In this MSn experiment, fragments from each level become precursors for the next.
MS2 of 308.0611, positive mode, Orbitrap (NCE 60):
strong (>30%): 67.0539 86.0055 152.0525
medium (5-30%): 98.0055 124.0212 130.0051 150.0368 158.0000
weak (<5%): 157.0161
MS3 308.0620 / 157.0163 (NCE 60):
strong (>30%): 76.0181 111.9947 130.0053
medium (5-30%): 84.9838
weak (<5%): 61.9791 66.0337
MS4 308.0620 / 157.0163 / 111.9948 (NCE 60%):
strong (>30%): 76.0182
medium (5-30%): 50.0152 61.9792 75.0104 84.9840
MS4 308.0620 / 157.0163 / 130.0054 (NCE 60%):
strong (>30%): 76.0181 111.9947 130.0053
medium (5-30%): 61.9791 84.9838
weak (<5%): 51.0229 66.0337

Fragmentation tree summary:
C14H15ClN3OS+, minus C8H9NS gives C6H6ClN2O+, minus CH3NO gives C5H3ClN+
C14H15ClN3OS+, minus C8H9NS gives C6H6ClN2O+, minus CHN gives C5H5ClNO+
What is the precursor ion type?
[M+H]+
What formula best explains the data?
C14H14ClN3OS
Which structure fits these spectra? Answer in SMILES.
O=C(NC1(c2nccs2)CCCC1)c1ncccc1Cl
